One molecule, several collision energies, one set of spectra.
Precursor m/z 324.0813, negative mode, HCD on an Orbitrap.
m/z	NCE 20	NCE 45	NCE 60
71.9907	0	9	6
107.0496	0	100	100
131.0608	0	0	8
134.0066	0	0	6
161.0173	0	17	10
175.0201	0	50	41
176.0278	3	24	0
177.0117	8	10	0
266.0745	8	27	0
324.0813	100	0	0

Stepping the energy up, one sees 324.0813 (C17H14N3O2S-) lose its lead to 107.0496 (C7H7O-).
Precursor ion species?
[M-H]-
Formula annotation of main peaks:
266.0745 C15H12N3S-; 161.0173 C8H5N2S-; 107.0496 C7H7O-
Which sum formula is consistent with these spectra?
C17H15N3O2S
Structure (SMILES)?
Cc1ccccc1OCC(=O)Nc1nc(-c2ccncc2)cs1
